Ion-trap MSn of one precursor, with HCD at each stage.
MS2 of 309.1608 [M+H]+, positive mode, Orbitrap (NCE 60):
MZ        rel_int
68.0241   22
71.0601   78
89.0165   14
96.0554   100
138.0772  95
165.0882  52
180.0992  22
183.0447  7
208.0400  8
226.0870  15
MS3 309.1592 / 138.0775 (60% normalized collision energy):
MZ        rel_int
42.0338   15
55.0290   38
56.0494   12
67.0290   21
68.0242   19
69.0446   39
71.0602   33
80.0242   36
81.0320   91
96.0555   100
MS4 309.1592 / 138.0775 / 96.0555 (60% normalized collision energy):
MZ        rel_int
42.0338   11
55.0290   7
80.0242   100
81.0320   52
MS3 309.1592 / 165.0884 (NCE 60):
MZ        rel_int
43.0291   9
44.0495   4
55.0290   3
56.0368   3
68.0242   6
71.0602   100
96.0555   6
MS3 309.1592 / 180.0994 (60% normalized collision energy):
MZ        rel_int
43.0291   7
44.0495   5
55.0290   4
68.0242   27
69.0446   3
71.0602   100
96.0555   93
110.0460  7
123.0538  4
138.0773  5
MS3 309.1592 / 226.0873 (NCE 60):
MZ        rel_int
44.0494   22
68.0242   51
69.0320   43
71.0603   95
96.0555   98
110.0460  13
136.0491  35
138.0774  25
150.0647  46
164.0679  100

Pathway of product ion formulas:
C12H21N8S+, minus C7H13N3S gives C5H8N5+, minus CH2N2 gives C4H6N3+
FORMULA: C12H20N8S
SMILES: CCC(C)Nc1nc(N(C)C)nc(-n2cnc(SC)n2)n1
NAME: N4-(BUTAN-2-YL)-N2,N2-DIMETHYL-6-[3-(METHYLSULFANYL)-1H-1,2,4-TRIAZOL-1-YL]-1,3,5-TRIAZINE-2,4-DIAMINE
